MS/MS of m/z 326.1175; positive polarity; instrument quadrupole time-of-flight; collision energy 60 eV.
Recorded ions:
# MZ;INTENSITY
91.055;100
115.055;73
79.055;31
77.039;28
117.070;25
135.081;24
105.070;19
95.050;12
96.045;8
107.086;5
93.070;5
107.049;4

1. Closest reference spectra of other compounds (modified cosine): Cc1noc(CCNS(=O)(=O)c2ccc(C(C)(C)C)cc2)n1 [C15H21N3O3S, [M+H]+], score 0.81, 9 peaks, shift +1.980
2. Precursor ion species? [M+H]+
3. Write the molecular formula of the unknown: C14H19N3O4S
4. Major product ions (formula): 115.055 C9H7+, 91.055 C7H7+, 79.055 C6H7+
5. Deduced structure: Cc1cc(CNS(=O)(=O)N2CCCC2c2ccc(C)o2)on1
